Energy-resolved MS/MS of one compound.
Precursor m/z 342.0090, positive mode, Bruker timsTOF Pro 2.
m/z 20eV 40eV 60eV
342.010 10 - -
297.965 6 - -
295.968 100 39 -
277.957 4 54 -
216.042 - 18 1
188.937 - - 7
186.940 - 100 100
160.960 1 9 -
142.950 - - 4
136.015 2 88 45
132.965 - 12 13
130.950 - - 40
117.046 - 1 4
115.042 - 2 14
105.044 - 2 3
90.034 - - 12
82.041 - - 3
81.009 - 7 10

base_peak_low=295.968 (C10H7BrN3O3+); base_peak_high=186.940 (C6H4BrO2+)
Question: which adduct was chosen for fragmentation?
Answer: [M+H]+
Question: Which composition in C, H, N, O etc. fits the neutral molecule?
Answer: C12H12BrN3O4
Question: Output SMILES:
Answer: CCOC(=O)c1cc(NC(=O)c2oc(Br)cc2C)[nH]n1
Question: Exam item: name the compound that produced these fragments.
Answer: ethyl 5-(5-bromo-3-methylfuran-2-amido)-1H-pyrazole-3-carboxylate
